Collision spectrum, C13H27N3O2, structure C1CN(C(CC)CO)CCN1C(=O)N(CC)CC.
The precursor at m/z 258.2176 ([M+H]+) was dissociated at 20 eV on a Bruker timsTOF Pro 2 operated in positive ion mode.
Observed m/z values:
{72.0444, 0.10}
{100.0765, 0.76}
{113.0713, 0.04}
{141.1397, 0.24}
{143.1183, 0.04}
{172.1339, 0.05}
{185.1293, 0.62}
{258.2178, 1.00}
